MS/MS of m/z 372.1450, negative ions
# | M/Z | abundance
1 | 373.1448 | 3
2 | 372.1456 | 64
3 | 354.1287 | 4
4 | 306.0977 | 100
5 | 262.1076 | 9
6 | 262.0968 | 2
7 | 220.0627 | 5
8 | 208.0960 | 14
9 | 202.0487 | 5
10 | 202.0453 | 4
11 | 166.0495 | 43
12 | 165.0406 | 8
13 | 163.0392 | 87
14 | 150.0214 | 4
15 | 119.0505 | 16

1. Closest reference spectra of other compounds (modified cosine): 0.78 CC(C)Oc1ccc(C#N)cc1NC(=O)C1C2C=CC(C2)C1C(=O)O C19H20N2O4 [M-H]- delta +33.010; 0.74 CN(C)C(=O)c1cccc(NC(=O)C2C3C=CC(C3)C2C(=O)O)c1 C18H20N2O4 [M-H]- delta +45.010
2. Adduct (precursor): [M-H]-
3. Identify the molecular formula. C20H23NO6
4. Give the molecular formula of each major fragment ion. 306.0977 C15H16NO6-; 262.1076 C14H16NO4-; 220.0627 C11H10NO4-; 208.0960 C11H14NO3-; 202.0487 C11H8NO3-; 166.0495 C8H8NO3-; 163.0392 C9H7O3-; 119.0505 C8H7O-
5. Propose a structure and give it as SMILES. COC(=O)c1ccc(OC(C)C)c(NC(=O)C2C3C=CC(C3)C2C(=O)O)c1
6. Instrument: Bruker timsTOF Pro 2
7. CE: 20 eV
8. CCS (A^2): 191.7
